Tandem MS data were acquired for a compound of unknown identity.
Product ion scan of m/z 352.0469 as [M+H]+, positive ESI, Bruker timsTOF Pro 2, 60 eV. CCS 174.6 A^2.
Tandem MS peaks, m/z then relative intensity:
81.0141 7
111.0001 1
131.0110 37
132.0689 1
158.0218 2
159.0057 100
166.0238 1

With [M+H]+ as the ion type, we get M = 352.0469 - 1.0073 = 351.0396.
Accurate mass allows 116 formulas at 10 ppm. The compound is C16H9ClF3N3O (+2.8 ppm, 12 rings plus double bonds).
Formulas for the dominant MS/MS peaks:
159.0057 C7H2F3O+, loss of C9H8ClN3
131.0110 C6H2F3+, loss of C10H8ClN3O
Which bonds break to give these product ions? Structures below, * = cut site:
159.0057 *C(=O)c1c(F)cc(F)cc1F
131.0110 *c1c(F)cc(F)cc1F
The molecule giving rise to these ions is C(=O)(Nc1ccnn1-c1ccc(Cl)cc1)c1c(F)cc(F)cc1F (C16H9ClF3N3O).
